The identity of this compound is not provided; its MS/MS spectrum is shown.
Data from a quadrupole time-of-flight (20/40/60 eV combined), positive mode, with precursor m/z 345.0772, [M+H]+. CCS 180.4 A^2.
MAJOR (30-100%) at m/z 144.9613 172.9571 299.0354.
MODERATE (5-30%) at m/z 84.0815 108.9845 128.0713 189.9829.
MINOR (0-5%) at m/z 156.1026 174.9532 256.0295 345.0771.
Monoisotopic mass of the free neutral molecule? 344.0694
The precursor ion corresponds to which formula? C15H19Cl2N2O3+
MS2 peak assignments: 299.0354 C13H13Cl2N2O2+, 189.9829 C7H6Cl2NO+, 172.9571 C7H3Cl2O+, 144.9613 C6H3Cl2+, 108.9845 C6H2Cl+
Peak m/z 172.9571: C7H3Cl2O+
From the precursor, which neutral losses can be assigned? C2H6O (ethanol) to 299.0354
What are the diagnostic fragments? 84.0815 = tetrahydropyridinium (piperidine type)
What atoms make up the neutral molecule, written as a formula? C15H18Cl2N2O3
Hydrogen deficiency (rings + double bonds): 7
What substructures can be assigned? amide; carbamate; benzene ring; piperidine; aryl chloride
Which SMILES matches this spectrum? CCOC(=O)N1CCC(NC(=O)c2ccc(Cl)c(Cl)c2)CC1
